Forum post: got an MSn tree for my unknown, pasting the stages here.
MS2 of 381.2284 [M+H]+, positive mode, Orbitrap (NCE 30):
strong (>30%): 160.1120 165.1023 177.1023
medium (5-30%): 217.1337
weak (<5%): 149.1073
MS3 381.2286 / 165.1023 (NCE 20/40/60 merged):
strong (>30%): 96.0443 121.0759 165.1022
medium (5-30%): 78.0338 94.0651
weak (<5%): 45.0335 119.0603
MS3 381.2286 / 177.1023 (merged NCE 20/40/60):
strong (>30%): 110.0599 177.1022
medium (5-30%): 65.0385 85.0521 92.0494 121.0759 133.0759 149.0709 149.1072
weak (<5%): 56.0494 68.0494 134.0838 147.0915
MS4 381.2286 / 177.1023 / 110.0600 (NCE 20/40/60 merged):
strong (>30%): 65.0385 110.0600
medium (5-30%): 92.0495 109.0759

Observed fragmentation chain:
C22H29N4O2+, minus C13H16N2O gives C9H13N2O+
C22H29N4O2+, minus C12H16N2O gives C10H13N2O+
Question: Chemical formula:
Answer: C22H28N4O2
Question: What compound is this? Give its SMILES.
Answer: CN(C)c1ccc(C2(C(=O)NCc3cccnc3N3CCOCC3)CC2)cc1
